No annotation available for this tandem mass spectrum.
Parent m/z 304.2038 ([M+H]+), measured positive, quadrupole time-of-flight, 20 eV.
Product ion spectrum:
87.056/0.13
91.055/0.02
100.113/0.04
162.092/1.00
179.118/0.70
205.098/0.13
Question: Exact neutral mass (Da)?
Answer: 303.1947
Question: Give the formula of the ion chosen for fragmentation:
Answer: C17H26N3O2+
Question: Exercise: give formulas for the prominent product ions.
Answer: 179.118 C10H15N2O+; 162.092 C10H12NO+; 87.056 C3H7N2O+
Question: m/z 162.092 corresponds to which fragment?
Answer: C10H12NO+
Question: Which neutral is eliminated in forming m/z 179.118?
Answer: C7H11NO
Question: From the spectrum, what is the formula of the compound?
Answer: C17H25N3O2
Question: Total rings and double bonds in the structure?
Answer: 7
Question: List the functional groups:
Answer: amide; urea; benzene ring
Question: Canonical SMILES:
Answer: CC1CCCC1NC(=O)NCCNC(=O)Cc1ccccc1
